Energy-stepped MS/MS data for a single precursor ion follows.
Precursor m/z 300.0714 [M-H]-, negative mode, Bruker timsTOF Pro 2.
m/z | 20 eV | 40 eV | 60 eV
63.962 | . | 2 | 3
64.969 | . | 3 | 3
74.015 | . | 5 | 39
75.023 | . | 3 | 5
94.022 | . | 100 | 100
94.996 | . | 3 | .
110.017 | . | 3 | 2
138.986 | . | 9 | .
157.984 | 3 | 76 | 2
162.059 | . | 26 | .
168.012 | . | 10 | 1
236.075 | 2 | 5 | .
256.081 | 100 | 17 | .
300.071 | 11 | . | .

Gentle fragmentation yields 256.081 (C12H15FNO2S-) as the main ion, while stronger fragmentation makes 94.022 (C6H3F-) the main ion.
Chemical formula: C13H16FNO4S. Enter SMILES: CC(C1CC1)N(C)S(=O)(=O)c1ccc(C(=O)O)cc1F. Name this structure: 4-[(1-cyclopropylethyl)(methyl)sulfamoyl]-3-fluorobenzoic acid.
